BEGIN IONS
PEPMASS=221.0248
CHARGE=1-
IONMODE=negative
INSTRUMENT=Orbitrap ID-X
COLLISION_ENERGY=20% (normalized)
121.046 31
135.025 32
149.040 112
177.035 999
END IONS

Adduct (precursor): [M-H]-
Formula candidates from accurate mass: C5H8FN4O3P (+1.2 ppm), C7H6N6OS (-1.4 ppm), C9H9F3OS (-2.5 ppm), C8H12Cl2N2O (-2.7 ppm), C11H7FO4 (-3.4 ppm); 10 CHNOPSFCl formulas within 5 ppm
Formula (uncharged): C11H7FO4
Product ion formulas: 177.035 C10H6FO2-; 149.040 C9H6FO-; 135.025 C8H4FO-; 121.046 C8H6F-
Q: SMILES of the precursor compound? c12ccc(F)cc1oc(=O)c(C(=O)O)c2C
